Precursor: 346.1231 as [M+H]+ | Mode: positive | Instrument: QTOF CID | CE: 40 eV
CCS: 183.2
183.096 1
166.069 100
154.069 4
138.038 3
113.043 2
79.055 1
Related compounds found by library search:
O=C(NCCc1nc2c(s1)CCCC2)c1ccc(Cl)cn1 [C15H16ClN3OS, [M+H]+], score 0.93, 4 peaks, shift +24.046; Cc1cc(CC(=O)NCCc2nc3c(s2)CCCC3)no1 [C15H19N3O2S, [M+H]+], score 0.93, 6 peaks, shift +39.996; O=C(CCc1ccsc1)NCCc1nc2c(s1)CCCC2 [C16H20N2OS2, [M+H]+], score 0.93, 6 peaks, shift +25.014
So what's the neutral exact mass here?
345.1147
Formula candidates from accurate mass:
C17H19N3O3S (+3.2 ppm), C16H22Cl2FN3 (-4.8 ppm), C11H19ClF3N5O2 (-6.1 ppm), C16H18F3NO4 (-8.6 ppm), C11H24FN3O4S2 (-9.9 ppm); 70 CHNOPSFCl formulas within 10 ppm
Molecular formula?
C17H19N3O3S
Which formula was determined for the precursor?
C17H20N3O3S+
Main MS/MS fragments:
166.069 C9H12NS+, 154.069 C8H12NS+, 138.038 C7H8NS+
Q: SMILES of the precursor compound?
O=C(Cc1ccc([N+](=O)[O-])cc1)NCCc1nc2c(s1)CCCC2
